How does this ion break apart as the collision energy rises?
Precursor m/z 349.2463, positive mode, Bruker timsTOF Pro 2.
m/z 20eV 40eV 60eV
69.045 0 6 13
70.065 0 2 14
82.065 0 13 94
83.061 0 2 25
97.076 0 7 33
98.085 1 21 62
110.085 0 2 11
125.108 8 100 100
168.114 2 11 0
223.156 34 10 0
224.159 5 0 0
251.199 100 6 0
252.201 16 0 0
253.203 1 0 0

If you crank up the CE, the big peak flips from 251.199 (C12H23N6+) to 125.108 (C7H13N2+).
Question: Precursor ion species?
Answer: [M+H]+
Question: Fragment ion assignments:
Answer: 251.199 C12H23N6+; 223.156 C11H19N4O+; 168.114 C8H14N3O+; 125.108 C7H13N2+; 110.085 C6H10N2+; 98.085 C5H10N2+; 97.076 C5H9N2+; 83.061 C4H7N2+
Question: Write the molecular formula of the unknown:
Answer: C16H28N8O
Question: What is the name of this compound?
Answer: 1-[(1-butyl-1H-1,2,3,4-tetrazol-5-yl)methyl]-4-[1-(3-ethyl-1,2,4-oxadiazol-5-yl)ethyl]piperazine
Question: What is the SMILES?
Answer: CCCCn1nnnc1CN1CCN(C(C)c2nc(CC)no2)CC1
